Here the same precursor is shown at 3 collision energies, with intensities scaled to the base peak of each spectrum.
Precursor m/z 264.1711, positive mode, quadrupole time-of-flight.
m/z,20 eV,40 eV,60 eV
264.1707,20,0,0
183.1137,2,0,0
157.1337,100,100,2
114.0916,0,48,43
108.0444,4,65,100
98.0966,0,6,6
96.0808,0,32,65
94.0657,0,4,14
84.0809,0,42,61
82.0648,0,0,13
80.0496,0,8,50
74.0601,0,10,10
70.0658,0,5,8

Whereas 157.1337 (C8H17N2O+) is the most intense fragment under gentle conditions, 108.0444 (C6H6NO+) prevails under harsh ones.
Q: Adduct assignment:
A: [M+H]+
Q: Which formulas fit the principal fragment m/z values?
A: 157.1337 C8H17N2O+; 114.0916 C6H12NO+; 108.0444 C6H6NO+; 96.0808 C6H10N+; 94.0657 C6H8N+; 84.0809 C5H10N+; 82.0648 C5H8N+; 80.0496 C5H6N+
Q: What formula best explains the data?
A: C14H21N3O2
Q: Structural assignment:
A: Cc1cc[nH]c1C(=O)N1CCOC2CCN(C)CC21
